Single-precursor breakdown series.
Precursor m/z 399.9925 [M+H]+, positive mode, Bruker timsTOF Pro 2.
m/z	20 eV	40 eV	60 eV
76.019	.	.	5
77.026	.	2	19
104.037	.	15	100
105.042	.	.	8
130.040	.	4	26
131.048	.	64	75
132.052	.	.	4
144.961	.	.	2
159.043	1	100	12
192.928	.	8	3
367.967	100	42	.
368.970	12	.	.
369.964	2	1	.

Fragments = 367.967 C14H8Cl2N3O3S+, 130.040 C7H4N3+
Formula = C15H11Cl2N3O4S
Smiles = COC(=O)c1n[nH]c2ccc(NS(=O)(=O)c3ccc(Cl)c(Cl)c3)cc12
